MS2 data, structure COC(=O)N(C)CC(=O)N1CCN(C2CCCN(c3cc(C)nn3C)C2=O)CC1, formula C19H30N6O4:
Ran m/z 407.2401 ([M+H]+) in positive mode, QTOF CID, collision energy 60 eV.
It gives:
95.061:3[C5H7N2+] 98.084:4[C5H10N2+] 102.056:73[C4H8NO2+] 113.072:6[C5H9N2O+] 119.061:3[C7H7N2+] 122.072:12[C6H8N3+] 123.092:3[C7H11N2+] 139.123:4[C8H15N2+] 148.088:3[C8H10N3+] 149.095:5 164.119:100[C9H14N3+] 268.166:4[C13H22N3O3+]
Collision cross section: 199.0
